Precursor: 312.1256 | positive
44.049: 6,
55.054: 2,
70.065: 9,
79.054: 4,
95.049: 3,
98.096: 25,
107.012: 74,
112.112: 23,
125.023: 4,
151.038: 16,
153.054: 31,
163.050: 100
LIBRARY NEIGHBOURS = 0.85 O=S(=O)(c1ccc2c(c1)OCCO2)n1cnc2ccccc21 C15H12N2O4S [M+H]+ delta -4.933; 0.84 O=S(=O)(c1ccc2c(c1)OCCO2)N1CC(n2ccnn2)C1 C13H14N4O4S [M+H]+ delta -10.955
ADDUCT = [M+H]+
CANDIDATE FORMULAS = C15H21NO4S (-2.6 ppm), C19H13N5 (+3.9 ppm), C11H14F5N5 (+4.5 ppm); 16 CHNOPSFCl formulas within 5 ppm
FORMULA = C15H21NO4S
FRAGMENTS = 112.112 C7H14N+; 107.012 C6H3O2+; 98.096 C6H12N+; 79.054 C6H7+; 70.065 C4H8N+; 44.049 C2H6N+
RDBE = 6
SMILES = CC1CC(C)CN(S(=O)(=O)c2ccc3c(c2)OCCO3)C1
INSTRUMENT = Orbitrap ID-X
COLLISION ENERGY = 60% (normalized)
